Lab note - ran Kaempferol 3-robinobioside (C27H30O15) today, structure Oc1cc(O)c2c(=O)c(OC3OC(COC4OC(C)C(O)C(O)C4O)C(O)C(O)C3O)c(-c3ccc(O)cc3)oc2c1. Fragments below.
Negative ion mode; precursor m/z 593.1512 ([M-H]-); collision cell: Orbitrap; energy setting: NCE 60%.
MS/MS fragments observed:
mz	Int. (%)
151.003	3
227.034	24
229.050	7
255.029	66
256.037	7
257.045	6
284.032	100
285.040	26
